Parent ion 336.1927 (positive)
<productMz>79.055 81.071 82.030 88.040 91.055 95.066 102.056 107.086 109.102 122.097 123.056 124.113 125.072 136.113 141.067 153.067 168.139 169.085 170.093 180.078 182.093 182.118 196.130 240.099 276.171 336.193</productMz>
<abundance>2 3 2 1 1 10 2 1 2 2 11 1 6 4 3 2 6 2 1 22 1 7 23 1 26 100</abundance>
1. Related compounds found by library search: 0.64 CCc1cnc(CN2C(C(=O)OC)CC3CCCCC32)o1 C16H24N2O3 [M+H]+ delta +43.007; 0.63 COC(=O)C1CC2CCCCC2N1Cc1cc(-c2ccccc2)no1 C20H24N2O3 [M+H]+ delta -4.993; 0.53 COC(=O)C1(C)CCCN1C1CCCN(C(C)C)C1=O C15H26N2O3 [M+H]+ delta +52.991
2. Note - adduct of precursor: [M+H]+
3. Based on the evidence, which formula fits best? C17H25N3O4
4. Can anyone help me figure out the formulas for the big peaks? 276.171 C15H22N3O2+, 180.078 C8H10N3O2+, 123.056 C6H7N2O+
5. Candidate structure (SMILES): COC(=O)C1CC2CCCCC2N1Cc1cc(=O)n(C)c(=O)n1C
6. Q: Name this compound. methyl 1-[(1,3-dimethyl-2,6-dioxo-1,2,3,6-tetrahydropyrimidin-4-yl)methyl]-octahydro-1H-indole-2-carboxylate
7. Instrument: Bruker timsTOF Pro 2
8. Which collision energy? 20/40/60 eV combined
9. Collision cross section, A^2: 176.2
